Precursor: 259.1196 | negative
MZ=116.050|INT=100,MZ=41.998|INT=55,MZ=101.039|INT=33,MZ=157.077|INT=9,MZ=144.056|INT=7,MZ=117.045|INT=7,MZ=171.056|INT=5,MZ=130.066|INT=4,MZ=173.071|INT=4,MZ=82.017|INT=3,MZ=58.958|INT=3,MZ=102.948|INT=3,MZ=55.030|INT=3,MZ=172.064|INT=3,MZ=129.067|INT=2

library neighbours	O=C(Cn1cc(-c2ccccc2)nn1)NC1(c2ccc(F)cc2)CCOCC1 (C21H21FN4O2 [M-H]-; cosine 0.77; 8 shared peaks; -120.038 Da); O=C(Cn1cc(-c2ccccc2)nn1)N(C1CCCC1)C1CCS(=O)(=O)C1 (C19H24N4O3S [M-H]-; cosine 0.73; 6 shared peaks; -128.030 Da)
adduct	[M-H]-
candidate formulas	C13H24OS2 (+0.1 ppm), C13H16N4O2 (-1.7 ppm), C8H16F4N4O (+3.3 ppm), C12H20O6 (+3.4 ppm); 6 CHNOPSFCl formulas within 5 ppm
formula	C13H16N4O2
fragments	171.056 C10H7N2O-; 144.056 C8H6N3-; 41.998 CNO-
diagnostic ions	41.998 = cyanate
rdbe	8
smiles	CC(O)CNC(=O)Cn1cc(-c2ccccc2)nn1
instrument	Orbitrap ID-X
collision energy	NCE 60%
